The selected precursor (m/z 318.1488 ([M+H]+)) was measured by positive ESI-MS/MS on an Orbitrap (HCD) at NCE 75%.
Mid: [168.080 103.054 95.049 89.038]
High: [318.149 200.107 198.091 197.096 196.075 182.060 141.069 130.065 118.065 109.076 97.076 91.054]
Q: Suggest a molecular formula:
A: C21H19NO2
Q: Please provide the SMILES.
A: O=c1c(-c2ccccc2)c(O)c2c(n1-c1ccccc1)CCCC2
